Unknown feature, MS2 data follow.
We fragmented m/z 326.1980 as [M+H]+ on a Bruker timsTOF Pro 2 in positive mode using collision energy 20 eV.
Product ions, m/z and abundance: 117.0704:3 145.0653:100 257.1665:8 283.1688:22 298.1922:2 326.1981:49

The [M+H]+ assignment implies a neutral mass of 326.1980 - 1.0073 = 325.1907 Da.
Filtering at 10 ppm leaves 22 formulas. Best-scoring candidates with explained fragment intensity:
C10H25ClFN9 +0.5 ppm, 98%
C18H23N5O +1.4 ppm, 100%
C15H24FN5O2 -2.1 ppm, 100%
C16H28N3O2P -3.7 ppm, 98%
Tie-break: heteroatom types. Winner C18H23N5O (+1.4 ppm, RDBE 10); runner-up C15H24FN5O2 needs more element kinds.
Peak-by-peak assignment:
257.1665 C16H21N2O+, loss of C2H3N3
145.0653 C10H9O+, loss of C8H15N5
117.0704 C9H9+, loss of C9H15N5O
Confirmed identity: (3R,4S)-1-(2,3-dihydro-1H-indene-4-carbonyl)-N,N-dimethyl-4-(1H-1,2,3-triazol-1-yl)pyrrolidin-3-amine, C18H23N5O, c1cn(C2CN(C(=O)c3cccc4c3CCC4)CC2N(C)C)nn1
